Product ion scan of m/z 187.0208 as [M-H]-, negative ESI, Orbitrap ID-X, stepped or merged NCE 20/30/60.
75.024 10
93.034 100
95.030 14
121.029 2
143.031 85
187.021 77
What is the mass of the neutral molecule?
188.0285
Candidate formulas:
C6H8F4S (-1.1 ppm), C5H11Cl2FN2 (-1.4 ppm), C8H6F2O3 (-2.3 ppm), C11H5FO2 (+3.8 ppm)
MolecularFormula:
C8H6F2O3
Annotate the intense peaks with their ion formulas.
143.031 C7H5F2O-; 95.030 C6H4F-; 93.034 C6H5O-; 75.024 C6H3-
In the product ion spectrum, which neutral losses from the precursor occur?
CO2 (carbon dioxide) to 143.031
Total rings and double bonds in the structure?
5
Can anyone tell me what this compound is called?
3-(Difluoromethoxy)benzoic acid
Propose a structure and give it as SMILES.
c1(OC(F)F)cccc(C(=O)O)c1
